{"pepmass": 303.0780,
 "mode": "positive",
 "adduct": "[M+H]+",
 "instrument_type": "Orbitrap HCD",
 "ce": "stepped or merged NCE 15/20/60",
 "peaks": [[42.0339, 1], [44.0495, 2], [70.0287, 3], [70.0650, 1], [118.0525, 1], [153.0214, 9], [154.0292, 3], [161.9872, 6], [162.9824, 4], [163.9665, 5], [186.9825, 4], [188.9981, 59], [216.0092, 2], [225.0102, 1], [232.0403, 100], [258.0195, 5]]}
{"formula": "C12H16Cl2N4O", "smiles": "CCNC(=O)N1CCN(c2ncc(Cl)cc2Cl)CC1"}
